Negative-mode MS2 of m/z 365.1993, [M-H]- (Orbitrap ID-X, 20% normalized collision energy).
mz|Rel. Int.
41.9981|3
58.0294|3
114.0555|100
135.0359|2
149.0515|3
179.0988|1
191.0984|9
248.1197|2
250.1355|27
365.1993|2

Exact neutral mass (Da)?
366.2067
Elemental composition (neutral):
C18H27FN4O3
Assign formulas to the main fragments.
191.0984 C11H12FN2-, 114.0555 C5H8NO2-
Elucidated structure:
N1(C(C)=O)CCCN(c2ccc(F)cc2NC(=O)NC(C)(C)CO)CC1
